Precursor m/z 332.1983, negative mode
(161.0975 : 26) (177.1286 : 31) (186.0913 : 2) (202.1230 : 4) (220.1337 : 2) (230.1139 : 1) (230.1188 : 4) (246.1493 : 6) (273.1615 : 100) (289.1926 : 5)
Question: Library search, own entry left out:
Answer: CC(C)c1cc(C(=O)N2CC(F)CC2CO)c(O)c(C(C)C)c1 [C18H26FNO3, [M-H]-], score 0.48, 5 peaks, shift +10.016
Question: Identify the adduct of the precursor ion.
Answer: [M-H]-
Question: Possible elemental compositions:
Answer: C18H27N3O3 (+1.0 ppm), C17H32ClNO3 (-4.5 ppm), C18H27F4N (-7.2 ppm), C14H23N9O (+9.1 ppm); 17 CHNOPSFCl formulas within 10 ppm
Question: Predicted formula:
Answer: C18H27N3O3
Question: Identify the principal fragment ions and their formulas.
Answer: 273.1615 C16H21N2O2-, 177.1286 C12H17O-, 161.0975 C11H13O-
Question: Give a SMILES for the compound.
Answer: CC(C)c1cc(C(=O)NC2CCN(C(N)=O)C2)c(O)c(C(C)C)c1
Question: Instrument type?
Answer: Bruker timsTOF Pro 2
Question: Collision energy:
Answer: 60 eV
Question: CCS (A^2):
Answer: 194.2
